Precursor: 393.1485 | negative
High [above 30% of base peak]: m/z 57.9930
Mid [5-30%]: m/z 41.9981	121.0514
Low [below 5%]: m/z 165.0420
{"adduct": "[M-H]-", "candidate_formulas": "C20H19FN6O2 (+1.1 ppm), C15H22F4N6S (-1.3 ppm), C27H22O3 (-2.8 ppm), C10H26ClF2N8O2P (-3.8 ppm); 66 CHNOPSFCl formulas within 5 ppm", "formula": "C20H19FN6O2", "class": "Organoheterocyclic compounds > Quinolines and derivatives > Haloquinolines", "smiles": "O=C(NO)c1cnc(N2CC3C(C2)C3NCc2ccc3cc(F)ccc3n2)nc1", "name": "Nanatinostat", "instrument": "Orbitrap ID-X", "collision_energy": "NCE 60%"}
